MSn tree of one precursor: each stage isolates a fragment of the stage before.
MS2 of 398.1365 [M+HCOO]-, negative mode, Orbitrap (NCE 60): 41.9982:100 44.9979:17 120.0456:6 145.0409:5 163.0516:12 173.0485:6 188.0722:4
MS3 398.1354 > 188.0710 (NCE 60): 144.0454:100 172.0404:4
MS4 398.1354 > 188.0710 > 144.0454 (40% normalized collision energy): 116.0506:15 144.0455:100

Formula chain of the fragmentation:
C20H20N3O6- -(C9H10N2O4)-> C11H10NO2- -(C2H4O)-> C9H6NO-
FORMULA	C19H19N3O4
SMILES	c1ccc(N2CC(NC(=O)c3cccc(C(N)=O)c3)CC2=O)cc1OC
